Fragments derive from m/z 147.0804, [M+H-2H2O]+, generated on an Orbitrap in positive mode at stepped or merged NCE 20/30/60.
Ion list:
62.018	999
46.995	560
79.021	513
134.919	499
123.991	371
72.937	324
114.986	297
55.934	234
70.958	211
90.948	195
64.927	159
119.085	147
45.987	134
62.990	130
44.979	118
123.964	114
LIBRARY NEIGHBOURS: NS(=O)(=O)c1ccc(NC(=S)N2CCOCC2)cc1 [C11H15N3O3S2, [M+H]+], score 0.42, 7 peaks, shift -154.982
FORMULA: C10H14O3
CLASS: Phenol ethers
SMILES: Cc1ccccc1OCC(O)CO
NAME: 3-(2-Methylphenoxy)propane-1,2-diol
